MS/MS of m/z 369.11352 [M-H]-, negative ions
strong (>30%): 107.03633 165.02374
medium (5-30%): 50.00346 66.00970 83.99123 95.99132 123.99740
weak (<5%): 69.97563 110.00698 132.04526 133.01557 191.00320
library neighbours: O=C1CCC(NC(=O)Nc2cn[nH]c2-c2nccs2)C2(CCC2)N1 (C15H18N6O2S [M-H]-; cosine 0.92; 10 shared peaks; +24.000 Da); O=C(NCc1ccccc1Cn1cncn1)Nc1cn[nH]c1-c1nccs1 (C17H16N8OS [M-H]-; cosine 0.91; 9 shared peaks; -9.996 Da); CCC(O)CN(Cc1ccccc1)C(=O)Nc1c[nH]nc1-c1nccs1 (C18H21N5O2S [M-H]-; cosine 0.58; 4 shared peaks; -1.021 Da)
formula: C17H18N6O2S
name: N,N-dimethyl-2-[2-({[3-(1,3-thiazol-2-yl)-1H-pyrazol-4-yl]carbamoyl}amino)phenyl]acetamide
smiles: N(C(=O)Nc1ccccc1CC(=O)N(C)C)c1cn[nH]c1-c1nccs1
instrument: Orbitrap ID-X, MSn scans merged into one pseudo-MS2
collision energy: stepped or merged NCE 20/30/40/60
